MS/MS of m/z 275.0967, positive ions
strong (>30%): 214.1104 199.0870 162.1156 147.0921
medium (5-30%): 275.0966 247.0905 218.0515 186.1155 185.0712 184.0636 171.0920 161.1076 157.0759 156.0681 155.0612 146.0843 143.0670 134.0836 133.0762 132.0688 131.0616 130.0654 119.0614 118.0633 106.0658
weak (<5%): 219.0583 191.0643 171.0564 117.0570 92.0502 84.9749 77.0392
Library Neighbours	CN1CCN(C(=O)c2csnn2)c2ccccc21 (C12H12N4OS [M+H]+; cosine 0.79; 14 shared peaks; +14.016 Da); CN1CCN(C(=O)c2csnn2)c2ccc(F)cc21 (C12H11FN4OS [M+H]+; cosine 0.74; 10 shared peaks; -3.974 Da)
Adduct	[M+H]+
Formula	C13H14N4OS
Fragments	171.0920 C11H11N2+, 162.1156 C10H14N2+, 155.0612 C10H7N2+, 147.0921 C9H11N2+, 146.0843 C9H10N2+, 133.0762 C8H9N2+, 132.0688 C8H8N2+, 131.0616 C8H7N2+
Smiles	O=C(c1csnn1)N1CCN(CC)c2ccccc21
Instrument	Bruker timsTOF Pro 2
Collision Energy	stepped 20/40/60 eV
Ccs	158.7
